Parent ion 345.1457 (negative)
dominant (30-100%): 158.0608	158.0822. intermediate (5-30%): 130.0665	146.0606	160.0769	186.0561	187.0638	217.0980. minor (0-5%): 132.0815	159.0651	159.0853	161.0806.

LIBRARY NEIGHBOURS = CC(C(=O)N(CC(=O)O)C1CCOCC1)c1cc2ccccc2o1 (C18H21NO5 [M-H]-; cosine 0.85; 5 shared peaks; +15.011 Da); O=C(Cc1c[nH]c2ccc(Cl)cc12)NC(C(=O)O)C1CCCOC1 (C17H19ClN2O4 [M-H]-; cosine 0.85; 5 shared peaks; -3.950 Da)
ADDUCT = [M-H]-
CANDIDATE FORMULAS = C18H22N2O5 (+0.3 ppm), C11H25ClF2N6S (+3.4 ppm), C15H29ClF2O2S (-4.4 ppm), C13H26Cl2F2N4 (+7.9 ppm), C10H23FN4O8 (+8.6 ppm); 68 CHNOPSFCl formulas within 10 ppm
FORMULA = C18H22N2O5
FRAGMENTS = 217.0980 C12H13N2O2-, 158.0822 C7H12NO3-, 158.0608 C10H8NO-
SMILES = CN1C(=O)CC(C(=O)N(CC(=O)O)C2CCOCC2)c2ccccc21
INSTRUMENT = Bruker timsTOF Pro 2
COLLISION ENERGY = 40 eV
CCS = 264.6
